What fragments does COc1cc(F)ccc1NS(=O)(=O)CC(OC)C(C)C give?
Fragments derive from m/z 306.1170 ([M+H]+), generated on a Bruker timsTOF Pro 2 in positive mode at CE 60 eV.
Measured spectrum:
126.035/1000
98.040/447
141.059/319
142.013/266
180.035/192
123.050/172
112.988/140
112.032/130
Collision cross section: 163.8
